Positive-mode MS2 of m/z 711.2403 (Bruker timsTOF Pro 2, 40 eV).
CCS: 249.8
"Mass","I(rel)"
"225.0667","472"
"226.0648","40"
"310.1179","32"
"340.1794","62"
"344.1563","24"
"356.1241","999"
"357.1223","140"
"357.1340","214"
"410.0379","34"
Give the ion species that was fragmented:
[2M+H]+
Monoisotopic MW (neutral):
355.1168
What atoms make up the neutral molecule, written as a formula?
C18H17N3O5
Major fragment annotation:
356.1241 C18H18N3O5+, 310.1179 C17H16N3O3+, 225.0667 C13H9N2O2+
Structure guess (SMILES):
c1c(NC(=O)c2cccnc2)cccc1C(=O)N1CCOC(C(=O)O)C1
Library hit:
4-[3-(pyridine-3-amido)benzoyl]morpholine-2-carboxylic acid
